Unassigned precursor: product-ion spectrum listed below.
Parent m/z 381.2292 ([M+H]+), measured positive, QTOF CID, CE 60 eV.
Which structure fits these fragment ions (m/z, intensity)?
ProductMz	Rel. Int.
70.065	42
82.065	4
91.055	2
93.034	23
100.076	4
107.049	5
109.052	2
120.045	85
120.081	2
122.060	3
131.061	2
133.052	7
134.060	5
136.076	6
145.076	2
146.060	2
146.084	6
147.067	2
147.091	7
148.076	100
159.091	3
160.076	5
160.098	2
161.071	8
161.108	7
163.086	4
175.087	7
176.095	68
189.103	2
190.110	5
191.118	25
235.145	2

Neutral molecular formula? C22H28N4O2
What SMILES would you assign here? Cc1cc2ncn(CC(O)CN3CCN(c4cccc(O)c4)CC3)c2cc1C
